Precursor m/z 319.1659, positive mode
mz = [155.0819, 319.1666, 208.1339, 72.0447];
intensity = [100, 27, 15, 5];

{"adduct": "[M+H]+", "candidate_formulas": "C17H22N2O4 (+2.1 ppm), C12H23ClN6O2 (+4.8 ppm), C11H23N6O3P (+5.3 ppm); 33 CHNOPSFCl formulas within 10 ppm", "formula": "C17H22N2O4", "name": "N-{2-[(2,2-dimethyl-2,3-dihydro-1-benzofuran-7-yl)oxy]ethyl}-5-oxopyrrolidine-2-carboxamide", "smiles": "CC1(C)Cc2cccc(OCCNC(=O)C3CCC(=O)N3)c2O1", "instrument": "Bruker timsTOF Pro 2", "collision_energy": "20 eV", "ccs": "171.1"}
